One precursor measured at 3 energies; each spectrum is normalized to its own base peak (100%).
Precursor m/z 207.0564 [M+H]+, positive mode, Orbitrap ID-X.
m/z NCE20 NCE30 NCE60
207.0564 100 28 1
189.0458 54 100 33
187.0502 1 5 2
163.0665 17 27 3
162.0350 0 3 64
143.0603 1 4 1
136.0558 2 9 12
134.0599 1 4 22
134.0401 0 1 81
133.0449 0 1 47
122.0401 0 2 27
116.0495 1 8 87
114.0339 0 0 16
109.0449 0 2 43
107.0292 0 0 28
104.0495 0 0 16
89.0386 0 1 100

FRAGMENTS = 189.0458 C10H6FN2O+; 163.0665 C9H8FN2+; 109.0449 C7H6F+
FORMULA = C10H7FN2O2
SMILES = O=C(O)c1cn[nH]c1-c1ccccc1F
NAME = 3-(2-FLUOROPHENYL)-1H-PYRAZOLE-4-CARBOXYLIC ACID
